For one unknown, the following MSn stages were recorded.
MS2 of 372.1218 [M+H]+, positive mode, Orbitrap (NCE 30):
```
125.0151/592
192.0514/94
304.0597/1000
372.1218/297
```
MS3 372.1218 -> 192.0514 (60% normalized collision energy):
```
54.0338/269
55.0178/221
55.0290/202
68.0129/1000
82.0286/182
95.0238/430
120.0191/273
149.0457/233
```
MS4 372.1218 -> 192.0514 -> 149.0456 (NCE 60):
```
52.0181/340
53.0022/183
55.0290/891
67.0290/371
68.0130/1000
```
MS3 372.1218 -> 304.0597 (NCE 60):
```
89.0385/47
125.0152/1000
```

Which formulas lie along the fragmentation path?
C18H19ClN5O2+ -(C11H13Cl)-> C7H6N5O2+ -(CHNO)-> C6H5N4O+
C18H19ClN5O2+ -(C5H8)-> C13H11ClN5O2+
formula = C18H18ClN5O2
smiles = O=c1[nH]c2nc(NCc3ccccc3Cl)ncc2c(=O)n1C1CCCC1
